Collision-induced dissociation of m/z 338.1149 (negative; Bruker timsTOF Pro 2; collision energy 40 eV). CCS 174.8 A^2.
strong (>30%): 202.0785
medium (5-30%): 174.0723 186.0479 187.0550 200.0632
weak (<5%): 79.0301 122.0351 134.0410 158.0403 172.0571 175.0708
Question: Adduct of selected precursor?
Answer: [M-H]-
Question: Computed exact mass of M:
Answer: 339.1217
Question: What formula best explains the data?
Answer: C16H19F2N3OS
Question: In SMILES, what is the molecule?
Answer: CCC(SC)C(=O)Nc1c(C)cnn1Cc1cc(F)ccc1F
Question: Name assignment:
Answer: N-{1-[(2,5-difluorophenyl)methyl]-4-methyl-1H-pyrazol-5-yl}-2-(methylsulfanyl)butanamide
